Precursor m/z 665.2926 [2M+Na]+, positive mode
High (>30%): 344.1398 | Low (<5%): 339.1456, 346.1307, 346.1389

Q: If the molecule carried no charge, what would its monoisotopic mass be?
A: 321.1511
Q: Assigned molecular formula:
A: C16H23N3O2S
Q: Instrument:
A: Bruker timsTOF Pro 2
Q: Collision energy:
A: 40 eV
Q: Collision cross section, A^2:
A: 249.1
